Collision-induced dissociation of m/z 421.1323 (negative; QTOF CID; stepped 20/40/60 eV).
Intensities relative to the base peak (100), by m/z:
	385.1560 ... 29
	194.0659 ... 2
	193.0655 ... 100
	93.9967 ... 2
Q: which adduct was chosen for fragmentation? [M+Cl]-. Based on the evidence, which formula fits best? C16H26N4O5S. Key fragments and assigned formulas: 385.1560 C16H25N4O5S-, 193.0655 C6H13N2O3S-. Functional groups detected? sulfonamide, urea, pyridine, morpholine. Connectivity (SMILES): Cc1cnc(OC(C)C)c(NC(=O)N2CCOCC2CNS(C)(=O)=O)c1.
